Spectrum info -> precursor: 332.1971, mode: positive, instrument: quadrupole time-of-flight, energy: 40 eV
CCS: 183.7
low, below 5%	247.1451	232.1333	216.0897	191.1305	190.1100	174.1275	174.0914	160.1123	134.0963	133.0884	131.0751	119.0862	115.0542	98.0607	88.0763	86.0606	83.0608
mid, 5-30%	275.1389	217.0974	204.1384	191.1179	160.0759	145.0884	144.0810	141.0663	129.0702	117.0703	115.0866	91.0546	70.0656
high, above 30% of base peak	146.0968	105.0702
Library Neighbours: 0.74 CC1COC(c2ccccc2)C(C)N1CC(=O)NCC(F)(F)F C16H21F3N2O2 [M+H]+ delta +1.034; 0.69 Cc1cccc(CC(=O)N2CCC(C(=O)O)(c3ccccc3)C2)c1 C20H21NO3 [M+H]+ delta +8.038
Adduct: [M+H]+
Formula: C18H25N3O3
Groups: amide, imide, tertiary amine, urea, benzene ring, morpholine
Smiles: CC1COC(c2ccccc2)C(C)N1CC(=O)NC(=O)NC1CC1
